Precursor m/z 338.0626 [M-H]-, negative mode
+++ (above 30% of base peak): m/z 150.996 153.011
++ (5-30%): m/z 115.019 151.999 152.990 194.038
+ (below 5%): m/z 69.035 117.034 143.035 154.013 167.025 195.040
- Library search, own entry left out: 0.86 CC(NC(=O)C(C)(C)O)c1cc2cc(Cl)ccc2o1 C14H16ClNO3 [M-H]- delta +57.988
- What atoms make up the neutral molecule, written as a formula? C16H18ClNO3S
- Which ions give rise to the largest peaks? 194.038 C10H9ClNO-, 153.011 C8H6ClO-, 150.996 C8H4ClO-, 117.034 C8H5O-, 115.019 C8H3O-
- Top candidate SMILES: CC(NC(=O)C1(O)CCSCC1)c1cc2cc(Cl)ccc2o1
- MS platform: Bruker timsTOF Pro 2
- Collision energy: 60 eV
- Collision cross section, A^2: 182.8
